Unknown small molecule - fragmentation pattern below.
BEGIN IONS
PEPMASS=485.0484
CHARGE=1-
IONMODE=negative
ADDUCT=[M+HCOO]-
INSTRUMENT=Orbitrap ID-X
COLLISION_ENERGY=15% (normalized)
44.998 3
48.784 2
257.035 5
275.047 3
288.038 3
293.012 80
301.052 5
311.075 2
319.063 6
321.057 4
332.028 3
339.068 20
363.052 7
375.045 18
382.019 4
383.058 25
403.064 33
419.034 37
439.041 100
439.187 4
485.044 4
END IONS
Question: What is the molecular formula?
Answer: C18H12ClF3N4O4
Question: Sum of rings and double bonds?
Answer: 13
Question: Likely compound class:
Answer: Organoheterocyclic compounds > Quinolines and derivatives > Quinoline carboxylic acids
Question: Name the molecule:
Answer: Delafloxacin
Question: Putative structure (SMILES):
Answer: Nc1nc(-n2cc(C(=O)O)c(=O)c3cc(F)c(N4CC(O)C4)c(Cl)c32)c(F)cc1F
